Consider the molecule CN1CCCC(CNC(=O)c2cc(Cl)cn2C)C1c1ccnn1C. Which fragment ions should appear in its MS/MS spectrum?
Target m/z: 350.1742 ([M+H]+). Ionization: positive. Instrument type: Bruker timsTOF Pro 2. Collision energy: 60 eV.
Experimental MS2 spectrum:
intense: 142.006; 110.097; 95.061; 114.011
moderate: 78.034; 87.000; 149.107; 94.065; 96.081; 83.061
